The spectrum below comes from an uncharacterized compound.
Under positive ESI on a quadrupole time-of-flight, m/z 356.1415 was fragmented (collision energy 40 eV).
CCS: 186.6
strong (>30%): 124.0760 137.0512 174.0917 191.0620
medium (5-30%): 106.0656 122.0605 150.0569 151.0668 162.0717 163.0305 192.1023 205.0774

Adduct [M+H]+ -> M = 356.1415 - 1.0073 = 355.1342 Da
Candidates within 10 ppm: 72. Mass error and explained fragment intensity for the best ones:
C16H19F2N3O4 -0.4 ppm, 100%
C12H18FN9OS +0.9 ppm, 100%
C19H18FN3O3 +2.8 ppm, 100%
C19H21N3O2S -3.4 ppm, 100%
Fragment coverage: C19H18FN3O3 equals C16H19F2N3O4. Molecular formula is C19H18FN3O3 (+2.8 ppm, RDBE 12).
Fragment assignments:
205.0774 C11H10FN2O+, loss of C8H9NO2
192.1023 C11H14NO2+, loss of C8H5FN2O
191.0620 C10H8FN2O+, loss of C9H11NO2
174.0917 C11H12NO+, loss of C8H7FN2O2
163.0305 C8H4FN2O+, loss of C11H15NO2
151.0668 C8H8FN2+, loss of C11H11NO3
137.0512 C7H6FN2+, loss of C12H13NO3
124.0760 C7H10NO+, loss of C12H9FN2O2
122.0605 C7H8NO+, loss of C12H11FN2O2
Possible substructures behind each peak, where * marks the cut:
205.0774 *CCCc1nc(-c2ccc(F)cc2)no1
192.1023 *CCCC(=O)Nc1ccc(C)cc1O
191.0620 *CCc1nc(-c2ccc(F)cc2)no1
174.0917 *CCCC(=O)Nc1ccc(C)cc1*
Compound: Cc1ccc(NC(=O)CCCc2nc(-c3ccc(F)cc3)no2)c(O)c1; Formula: C19H18FN3O3
Remember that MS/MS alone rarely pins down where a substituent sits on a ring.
